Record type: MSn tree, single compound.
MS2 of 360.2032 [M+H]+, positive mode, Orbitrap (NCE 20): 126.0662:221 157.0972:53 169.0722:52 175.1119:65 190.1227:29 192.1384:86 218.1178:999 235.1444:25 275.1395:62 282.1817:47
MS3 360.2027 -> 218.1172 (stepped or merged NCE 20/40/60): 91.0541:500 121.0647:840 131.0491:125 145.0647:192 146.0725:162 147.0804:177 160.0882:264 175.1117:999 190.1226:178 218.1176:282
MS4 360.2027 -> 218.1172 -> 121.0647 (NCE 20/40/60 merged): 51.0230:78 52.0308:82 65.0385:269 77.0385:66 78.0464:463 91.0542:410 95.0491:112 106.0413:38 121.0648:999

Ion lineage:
C18H26N5O3+ -(C5H10N4O)-> C13H16NO2+ -(C5H7NO)-> C8H9O+
FORMULA	C18H25N5O3
SMILES	COc1cccc(C2CCN(C(=O)NCc3nc(N(C)C)no3)CC2)c1
